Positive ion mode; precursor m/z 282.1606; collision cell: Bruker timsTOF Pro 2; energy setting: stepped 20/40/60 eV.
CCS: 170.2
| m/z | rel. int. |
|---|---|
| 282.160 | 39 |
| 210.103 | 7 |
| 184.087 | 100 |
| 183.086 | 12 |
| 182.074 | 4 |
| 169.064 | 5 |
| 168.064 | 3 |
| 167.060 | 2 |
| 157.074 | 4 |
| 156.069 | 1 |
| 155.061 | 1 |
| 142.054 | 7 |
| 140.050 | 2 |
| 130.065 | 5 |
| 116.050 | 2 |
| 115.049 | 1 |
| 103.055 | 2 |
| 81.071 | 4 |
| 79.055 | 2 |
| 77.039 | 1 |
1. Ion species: [M+H]+
2. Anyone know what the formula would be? C17H19N3O
3. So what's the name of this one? 4-[(3-hydroxy-2,2-dimethylcyclobutyl)amino]-6-methylquinoline-3-carbonitrile
4. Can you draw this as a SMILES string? Cc1ccc2ncc(C#N)c(NC3CC(O)C3(C)C)c2c1
